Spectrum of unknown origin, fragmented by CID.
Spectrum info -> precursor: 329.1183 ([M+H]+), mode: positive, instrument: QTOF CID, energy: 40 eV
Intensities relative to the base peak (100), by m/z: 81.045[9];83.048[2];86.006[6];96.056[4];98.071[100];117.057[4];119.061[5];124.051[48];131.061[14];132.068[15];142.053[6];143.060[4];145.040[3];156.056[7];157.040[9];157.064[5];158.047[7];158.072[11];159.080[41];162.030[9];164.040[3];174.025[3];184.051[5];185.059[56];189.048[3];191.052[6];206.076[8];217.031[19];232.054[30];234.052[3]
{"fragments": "232.054 C11H10N3OS+, 217.031 C8H5N6S+, 158.072 C9H8N3+, 124.051 C5H6N3O+, 98.071 C4H8N3+", "formula": "C15H16N6OS", "smiles": "N(C(=O)Nc1c(SC)cnn1-c1ccccc1)c1ccn(C)n1"}
